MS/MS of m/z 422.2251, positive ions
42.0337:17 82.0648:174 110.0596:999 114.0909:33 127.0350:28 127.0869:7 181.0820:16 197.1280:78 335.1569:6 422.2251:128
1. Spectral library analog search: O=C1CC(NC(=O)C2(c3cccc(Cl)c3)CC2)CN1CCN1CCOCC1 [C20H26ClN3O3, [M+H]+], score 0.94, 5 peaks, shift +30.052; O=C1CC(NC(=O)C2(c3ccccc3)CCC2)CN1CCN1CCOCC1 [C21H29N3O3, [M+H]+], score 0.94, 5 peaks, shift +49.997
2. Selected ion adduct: [M+H]+
3. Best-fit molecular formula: C22H29F2N3O3
4. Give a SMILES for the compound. O=C1CC(NC(=O)C2(c3ccc(F)cc3F)CCCC2)CN1CCN1CCOCC1
5. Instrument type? Orbitrap ID-X
6. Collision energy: stepped or merged NCE 20/45/60
